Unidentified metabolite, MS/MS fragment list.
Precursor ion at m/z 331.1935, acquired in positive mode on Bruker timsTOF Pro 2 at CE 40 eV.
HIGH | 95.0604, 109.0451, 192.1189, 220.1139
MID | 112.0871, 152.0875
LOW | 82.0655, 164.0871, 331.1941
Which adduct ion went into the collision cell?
[M+H]+
Neutral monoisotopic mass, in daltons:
330.1856
Which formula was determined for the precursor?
C18H24FN4O+
Which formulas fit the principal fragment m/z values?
220.1139 C13H15FNO+, 192.1189 C12H15FN+, 152.0875 C9H11FN+, 109.0451 C7H6F+, 95.0604 C5H7N2+
m/z 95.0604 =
C5H7N2+
For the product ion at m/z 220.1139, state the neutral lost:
C5H9N3
Motif-indicating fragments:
109.0451 = fluorobenzyl
Molecular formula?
C18H23FN4O
Sum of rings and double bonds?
9
Which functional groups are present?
amide; tertiary amine; benzene ring; piperidine; imidazole; aryl fluoride
Enter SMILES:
Cn1ccnc1CNC(=O)C1CCCN(Cc2cccc(F)c2)C1
Putative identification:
1-[(3-fluorophenyl)methyl]-N-[(1-methyl-1H-imidazol-2-yl)methyl]piperidine-3-carboxamide
